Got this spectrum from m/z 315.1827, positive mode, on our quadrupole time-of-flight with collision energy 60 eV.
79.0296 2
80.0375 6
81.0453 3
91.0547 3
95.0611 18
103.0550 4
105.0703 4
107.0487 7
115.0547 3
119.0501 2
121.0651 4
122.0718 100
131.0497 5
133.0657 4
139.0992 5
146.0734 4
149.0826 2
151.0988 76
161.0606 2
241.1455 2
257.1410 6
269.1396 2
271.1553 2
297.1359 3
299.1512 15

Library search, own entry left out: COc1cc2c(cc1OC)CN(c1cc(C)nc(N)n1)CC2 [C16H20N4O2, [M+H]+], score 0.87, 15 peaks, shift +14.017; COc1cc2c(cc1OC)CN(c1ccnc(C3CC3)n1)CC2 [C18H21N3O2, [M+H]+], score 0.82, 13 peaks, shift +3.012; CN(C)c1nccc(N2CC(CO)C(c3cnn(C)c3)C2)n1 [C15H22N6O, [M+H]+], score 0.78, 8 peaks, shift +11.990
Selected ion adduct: [M+H]+
Formula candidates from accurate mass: C17H22N4O2 (+3.7 ppm), C12H23ClN8 (+6.4 ppm), C12H22F4N4O (+7.8 ppm), C14H23F5N2 (-8.6 ppm); 26 CHNOPSFCl formulas within 10 ppm
Formula: C17H22N4O2
Assigned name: 4-(6,7-dimethoxy-1,2,3,4-tetrahydroisoquinolin-2-yl)-N,N-dimethylpyrimidin-2-amine
Top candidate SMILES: n1c(N2CCc3cc(OC)c(OC)cc3C2)ccnc1N(C)C
